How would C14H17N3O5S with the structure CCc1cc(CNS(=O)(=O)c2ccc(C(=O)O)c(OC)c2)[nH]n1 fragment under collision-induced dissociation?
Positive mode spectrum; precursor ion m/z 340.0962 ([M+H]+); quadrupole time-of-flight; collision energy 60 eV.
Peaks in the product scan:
# MZ	Rel. Int.	annotation
77.040	3	C6H5+
79.055	3	C6H7+
82.066	4
94.053	16	C5H6N2+
108.069	8	C6H8N2+
109.077	100	C6H9N2+
Ion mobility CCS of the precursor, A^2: 181.4
